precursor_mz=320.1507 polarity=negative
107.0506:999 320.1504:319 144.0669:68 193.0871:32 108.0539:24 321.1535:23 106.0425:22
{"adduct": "[M-H]-", "formula": "C17H23NO5", "fragments": "144.0669 C6H10NO3-, 107.0506 C7H7O-", "smiles": "Cc1ccccc1OCCCC(=O)N1CCOC(CC(=O)O)C1", "instrument": "Bruker timsTOF Pro 2", "collision_energy": "stepped 20/40/60 eV", "ccs": "190.8"}
